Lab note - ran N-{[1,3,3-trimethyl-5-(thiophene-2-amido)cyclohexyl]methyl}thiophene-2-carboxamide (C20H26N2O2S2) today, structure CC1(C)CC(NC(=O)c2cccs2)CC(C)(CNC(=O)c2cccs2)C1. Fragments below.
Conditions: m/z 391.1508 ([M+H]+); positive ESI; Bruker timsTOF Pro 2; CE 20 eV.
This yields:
│ mz │ rel. int. │ annotation │
│ 391.152 │ 100 │ C20H27N2O2S2+ │
│ 264.142 │ 45 │ C15H22NOS+ │
│ 154.160 │ 19 │ C10H20N+ │
│ 307.148 │ 19 │ C16H23N2O2S+ │
│ 140.017 │ 17 │ C6H6NOS+ │
│ 137.133 │ 12 │ C10H17+ │
│ 128.017 │ 11 │ C5H6NOS+ │
│ 110.990 │ 11 │ C5H3OS+ │
│ 266.140 │ 3 │  │
│ 263.157 │ 3 │ C15H23N2S+ │
CCS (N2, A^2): 191.2
